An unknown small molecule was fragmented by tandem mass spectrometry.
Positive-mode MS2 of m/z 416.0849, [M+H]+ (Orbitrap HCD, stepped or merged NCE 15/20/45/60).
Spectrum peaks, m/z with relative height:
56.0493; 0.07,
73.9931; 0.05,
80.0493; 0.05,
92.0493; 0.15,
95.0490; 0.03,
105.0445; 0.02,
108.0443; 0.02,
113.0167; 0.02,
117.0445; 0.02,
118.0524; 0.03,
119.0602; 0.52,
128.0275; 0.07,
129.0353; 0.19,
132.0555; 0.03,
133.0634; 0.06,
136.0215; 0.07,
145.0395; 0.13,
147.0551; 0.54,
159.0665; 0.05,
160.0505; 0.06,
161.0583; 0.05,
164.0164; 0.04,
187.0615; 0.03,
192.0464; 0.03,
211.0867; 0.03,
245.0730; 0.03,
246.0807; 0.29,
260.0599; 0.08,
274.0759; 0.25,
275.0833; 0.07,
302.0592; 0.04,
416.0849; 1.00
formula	C18H17N5O3S2
smiles	CCc1nnc2sc(-c3ccc(OC)c(NS(=O)(=O)c4ccccc4)c3)nn12
